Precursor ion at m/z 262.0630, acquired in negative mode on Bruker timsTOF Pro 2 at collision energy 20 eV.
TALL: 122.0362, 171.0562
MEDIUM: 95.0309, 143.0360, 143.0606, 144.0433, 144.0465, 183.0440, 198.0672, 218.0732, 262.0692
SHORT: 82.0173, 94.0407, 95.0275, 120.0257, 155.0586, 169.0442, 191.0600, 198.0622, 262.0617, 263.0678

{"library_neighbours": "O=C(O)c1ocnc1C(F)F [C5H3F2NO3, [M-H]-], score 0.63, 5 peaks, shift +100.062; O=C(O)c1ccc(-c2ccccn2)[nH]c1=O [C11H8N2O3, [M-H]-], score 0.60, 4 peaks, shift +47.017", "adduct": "[M-H]-", "candidate_formulas": "C12H10FN3O3 (-1.3 ppm), C7H11ClFN7O (+1.9 ppm), C13H14NO3P (-3.2 ppm), C10H10ClN7 (+6.3 ppm); 28 CHNOPSFCl formulas within 10 ppm", "formula": "C12H10FN3O3", "fragments": "198.0672 C11H8N3O-; 171.0562 C10H7N2O-; 122.0362 C5H4N3O-", "groups": "carboxylic acid, amide, benzene ring, pyrazole, aryl fluoride", "smiles": "O=C(O)Cn1cc(NC(=O)c2ccccc2F)cn1"}
